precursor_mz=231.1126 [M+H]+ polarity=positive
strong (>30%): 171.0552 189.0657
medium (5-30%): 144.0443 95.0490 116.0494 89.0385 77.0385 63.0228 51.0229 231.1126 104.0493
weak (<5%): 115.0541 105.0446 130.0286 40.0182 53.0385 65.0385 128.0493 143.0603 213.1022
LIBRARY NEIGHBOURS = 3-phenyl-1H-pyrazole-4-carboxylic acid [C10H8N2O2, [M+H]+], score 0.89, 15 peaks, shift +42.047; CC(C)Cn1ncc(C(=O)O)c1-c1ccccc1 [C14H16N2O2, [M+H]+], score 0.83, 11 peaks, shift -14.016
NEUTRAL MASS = 230.1055
CANDIDATE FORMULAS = C13H14N2O2 (-0.9 ppm), C10H18ClF3 (+1.8 ppm), C5H16ClFN6O (-2.1 ppm); 7 CHNOPSFCl formulas within 5 ppm
FORMULA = C13H14N2O2
NEUTRAL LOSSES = C3H6 (propene) to 189.0657
DIAGNOSTIC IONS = 77.0385 = phenyl
SMILES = c1ccccc1-c1c(C(=O)O)cnn1C(C)C
INSTRUMENT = Orbitrap ID-X, MSn scans merged into one pseudo-MS2
COLLISION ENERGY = stepped or merged NCE 20/30/40/60
